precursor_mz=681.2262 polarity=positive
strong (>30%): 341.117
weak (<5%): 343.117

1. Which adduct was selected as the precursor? [2M+H]+
2. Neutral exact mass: 340.1093
3. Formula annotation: C15H20N2O5S
4. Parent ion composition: C30H41N4O10S2+
5. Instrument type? Bruker timsTOF Pro 2
6. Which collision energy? 20 eV
7. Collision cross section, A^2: 243.5
